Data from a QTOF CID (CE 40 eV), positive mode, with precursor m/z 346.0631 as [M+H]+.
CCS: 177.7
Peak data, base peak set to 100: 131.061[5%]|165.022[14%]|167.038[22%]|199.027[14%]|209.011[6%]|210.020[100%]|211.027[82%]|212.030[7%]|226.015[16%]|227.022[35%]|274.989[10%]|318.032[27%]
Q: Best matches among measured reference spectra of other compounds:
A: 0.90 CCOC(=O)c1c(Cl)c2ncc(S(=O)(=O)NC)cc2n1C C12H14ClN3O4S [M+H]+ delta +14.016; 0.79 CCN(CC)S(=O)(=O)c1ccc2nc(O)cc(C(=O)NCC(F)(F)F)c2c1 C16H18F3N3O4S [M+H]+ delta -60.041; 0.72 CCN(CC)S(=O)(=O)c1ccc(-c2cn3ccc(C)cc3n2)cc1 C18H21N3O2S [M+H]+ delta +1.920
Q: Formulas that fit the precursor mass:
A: C13H13ClF5NO2 (+0.9 ppm), C13H16ClN3O4S (+2.4 ppm), C15H12F4NO2P (+4.8 ppm); 110 CHNOPSFCl formulas within 10 ppm
Q: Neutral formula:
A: C13H16ClN3O4S
Q: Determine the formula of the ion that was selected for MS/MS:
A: C13H17ClN3O4S+
Q: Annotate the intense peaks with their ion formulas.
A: 318.032 C11H13ClN3O4S+; 274.989 C9H8ClN2O4S+; 211.027 C9H8ClN2O2+; 209.011 C9H6ClN2O2+; 131.061 C8H7N2+
Q: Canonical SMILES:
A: CCOC(=O)c1c(Cl)c2ncc(S(=O)(=O)N(C)C)cc2n1C
